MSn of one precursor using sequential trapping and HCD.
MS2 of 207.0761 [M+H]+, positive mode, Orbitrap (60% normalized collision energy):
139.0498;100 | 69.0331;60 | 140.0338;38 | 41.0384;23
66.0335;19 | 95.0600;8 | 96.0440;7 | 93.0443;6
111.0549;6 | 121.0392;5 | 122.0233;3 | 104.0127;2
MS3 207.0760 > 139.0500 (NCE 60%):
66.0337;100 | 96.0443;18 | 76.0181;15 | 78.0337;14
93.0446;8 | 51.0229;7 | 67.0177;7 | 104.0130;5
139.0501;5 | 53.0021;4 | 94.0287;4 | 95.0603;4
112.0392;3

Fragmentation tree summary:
C10H11N2O3+ -(C4H4O)-> C6H7N2O2+
- Formula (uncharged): C10H10N2O3
- Inferred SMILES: O=C(O)c1ccnc(NC(=O)C2CC2)c1
